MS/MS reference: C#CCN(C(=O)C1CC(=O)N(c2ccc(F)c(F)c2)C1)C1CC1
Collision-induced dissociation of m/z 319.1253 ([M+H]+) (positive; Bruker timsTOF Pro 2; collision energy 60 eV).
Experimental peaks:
| m/z | RA [%] | label |
| --- | --- | --- |
| 70.0655 | 3 | C4H8N+ |
| 80.0495 | 7 | C5H6N+ |
| 95.0293 | 16 | C6H4F+ |
| 96.0809 | 5 | C6H10N+ |
| 102.0340 | 3 | C7H4N+ |
| 113.0202 | 29 | C6H3F2+ |
| 114.0279 | 68 | C6H4F2+ |
| 115.0354 | 27 | C6H5F2+ |
| 122.0406 | 6 | C7H5FN+ |
| 127.0361 | 3 | C7H5F2+ |
| 140.0310 | 15 | C7H4F2N+ |
| 141.0283 | 7 |  |
| 142.0468 | 100 | C7H6F2N+ |
| 148.0563 | 3 |  |
| 153.0392 | 7 | C8H5F2N+ |
| 168.0619 | 3 | C9H8F2N+ |
